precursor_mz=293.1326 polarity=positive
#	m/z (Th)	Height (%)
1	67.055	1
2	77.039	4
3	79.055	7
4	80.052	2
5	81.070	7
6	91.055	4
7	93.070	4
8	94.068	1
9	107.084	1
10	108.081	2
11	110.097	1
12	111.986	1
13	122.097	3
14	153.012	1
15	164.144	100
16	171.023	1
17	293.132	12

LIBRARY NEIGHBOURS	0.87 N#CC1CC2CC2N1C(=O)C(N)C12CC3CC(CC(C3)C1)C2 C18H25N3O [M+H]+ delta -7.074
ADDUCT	[M+H]+
CANDIDATE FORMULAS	C15H17F5 (+1.0 ppm), C13H14F2N6 (+1.8 ppm), C15H20N2O2S (+2.7 ppm), C13H25O3PS (-3.0 ppm); 29 CHNOPSFCl formulas within 10 ppm
FORMULA	C15H20N2O2S
FRAGMENTS	164.144 C11H18N+; 93.070 C7H9+; 91.055 C7H7+; 81.070 C6H9+; 79.055 C6H7+; 77.039 C6H5+
RDBE	7
SMILES	O=C(O)c1csc(CN2CC(C3CC3)CC2C2CC2)n1
INSTRUMENT	Bruker timsTOF Pro 2
COLLISION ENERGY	stepped 20/40/60 eV
CCS	169.4
